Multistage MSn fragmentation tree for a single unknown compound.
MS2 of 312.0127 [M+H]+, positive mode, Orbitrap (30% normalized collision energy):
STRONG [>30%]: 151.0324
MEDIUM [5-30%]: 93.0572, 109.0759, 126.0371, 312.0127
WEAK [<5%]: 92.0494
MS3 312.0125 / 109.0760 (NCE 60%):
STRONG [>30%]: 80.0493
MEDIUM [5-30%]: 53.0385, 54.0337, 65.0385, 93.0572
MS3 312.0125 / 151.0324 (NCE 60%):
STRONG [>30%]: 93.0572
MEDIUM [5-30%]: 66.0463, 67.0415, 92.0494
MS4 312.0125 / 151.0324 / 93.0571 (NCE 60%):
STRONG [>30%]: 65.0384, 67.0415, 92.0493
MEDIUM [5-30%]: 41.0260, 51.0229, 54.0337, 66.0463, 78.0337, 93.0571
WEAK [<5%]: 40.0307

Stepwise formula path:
C13H12Cl2N3S+, minus C6H5Cl2N gives C7H7N2S+, minus CNS gives C6H7N+
Q: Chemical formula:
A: C13H11Cl2N3S
Q: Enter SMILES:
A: SC(=NCc1cccnc1)Nc1ccc(Cl)c(Cl)c1
